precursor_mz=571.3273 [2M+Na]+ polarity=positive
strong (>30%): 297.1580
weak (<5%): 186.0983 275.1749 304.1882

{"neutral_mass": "274.1681", "formula": "C16H22N2O2", "fragments": "297.1580 C16H22N2NaO2+", "rdbe": "7", "instrument": "Bruker timsTOF Pro 2", "collision_energy": "40 eV"}
